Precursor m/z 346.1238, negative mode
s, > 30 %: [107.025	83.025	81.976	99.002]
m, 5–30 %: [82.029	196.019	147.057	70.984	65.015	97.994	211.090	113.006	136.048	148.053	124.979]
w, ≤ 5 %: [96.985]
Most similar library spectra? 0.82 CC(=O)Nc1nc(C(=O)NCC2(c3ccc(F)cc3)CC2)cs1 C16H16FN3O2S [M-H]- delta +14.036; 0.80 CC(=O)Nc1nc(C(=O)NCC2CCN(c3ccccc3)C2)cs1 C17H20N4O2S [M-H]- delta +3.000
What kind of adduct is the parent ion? [M-H]-
Q: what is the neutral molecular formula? C17H21N3O3S
Elemental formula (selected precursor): C17H20N3O3S-
Peak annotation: 99.002 C3H3N2S-; 96.985 C3HN2S-; 82.029 C4H4NO-; 81.976 C3NS-
Give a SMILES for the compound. COc1ccc(CCC(C)NC(=O)c2csc(NC(C)=O)n2)cc1
Which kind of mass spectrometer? Bruker timsTOF Pro 2
Collision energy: 60 eV
CCS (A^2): 183.9
